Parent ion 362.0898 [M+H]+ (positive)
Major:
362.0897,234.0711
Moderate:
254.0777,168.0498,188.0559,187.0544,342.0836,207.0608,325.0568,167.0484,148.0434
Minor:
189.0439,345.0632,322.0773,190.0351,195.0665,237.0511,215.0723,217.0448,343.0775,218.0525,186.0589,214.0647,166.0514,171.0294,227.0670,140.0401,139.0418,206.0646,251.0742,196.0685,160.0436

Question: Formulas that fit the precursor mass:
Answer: C8H17F5N3O5P (-0.2 ppm), C13H14F3N5O2S (+1.4 ppm), C16H16FN5S2 (-1.6 ppm), C13H12ClN9O2 (+6.3 ppm), C12H19Cl2F6N (+7.3 ppm); 115 CHNOPSFCl formulas within 10 ppm
Question: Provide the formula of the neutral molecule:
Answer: C13H14F3N5O2S
Question: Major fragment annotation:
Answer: 345.0632 C13H12F3N4O2S+; 342.0836 C13H14F2N5O2S+; 325.0568 C13H11F2N4O2S+; 322.0773 C13H13FN5O2S+
Question: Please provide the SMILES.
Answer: NC(=N)c1ccc(-n2cc(S(=O)(=O)N(C)C)cn2)cc1C(F)(F)F
Question: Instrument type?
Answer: Bruker timsTOF Pro 2
Question: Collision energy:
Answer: stepped 20/40/60 eV
Question: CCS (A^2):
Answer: 190.1
